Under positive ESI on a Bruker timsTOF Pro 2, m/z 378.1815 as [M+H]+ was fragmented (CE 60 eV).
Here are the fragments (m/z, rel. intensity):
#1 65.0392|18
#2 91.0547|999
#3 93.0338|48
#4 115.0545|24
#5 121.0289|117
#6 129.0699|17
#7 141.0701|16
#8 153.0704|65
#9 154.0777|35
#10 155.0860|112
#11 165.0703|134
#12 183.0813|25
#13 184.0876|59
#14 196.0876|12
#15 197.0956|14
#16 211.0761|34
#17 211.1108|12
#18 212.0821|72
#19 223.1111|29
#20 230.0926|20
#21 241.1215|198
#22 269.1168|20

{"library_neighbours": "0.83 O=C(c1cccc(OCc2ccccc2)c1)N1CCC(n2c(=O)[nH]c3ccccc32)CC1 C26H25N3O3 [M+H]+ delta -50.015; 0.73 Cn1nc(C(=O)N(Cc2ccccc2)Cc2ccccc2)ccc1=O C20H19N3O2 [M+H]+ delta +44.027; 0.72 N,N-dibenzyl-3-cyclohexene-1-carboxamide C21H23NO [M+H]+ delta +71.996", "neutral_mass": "377.1739", "formula": "C22H23N3O3", "precursor_ion": "C22H24N3O3+", "fragments": "212.0821 C12H10N3O+; 184.0876 C11H10N3+; 165.0703 C13H9+; 155.0860 C12H11+; 153.0704 C12H9+; 121.0289 C7H5O2+; 93.0338 C6H5O+; 91.0547 C7H7+", "smiles": "O=C(Nc1cc(C2CCOCC2)[nH]n1)c1cccc(OCc2ccccc2)c1"}
